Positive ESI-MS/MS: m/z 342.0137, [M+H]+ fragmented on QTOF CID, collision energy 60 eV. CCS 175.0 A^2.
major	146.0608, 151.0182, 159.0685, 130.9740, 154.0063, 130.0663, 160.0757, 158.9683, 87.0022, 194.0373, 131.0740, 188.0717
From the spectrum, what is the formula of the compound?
C13H12ClN3O2S2
Propose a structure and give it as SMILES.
CC1CN(C(=O)CSc2nncs2)c2cccc(Cl)c2O1
Any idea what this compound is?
1-(8-chloro-2-methyl-3,4-dihydro-2H-1,4-benzoxazin-4-yl)-2-(1,3,4-thiadiazol-2-ylsulfanyl)ethan-1-one
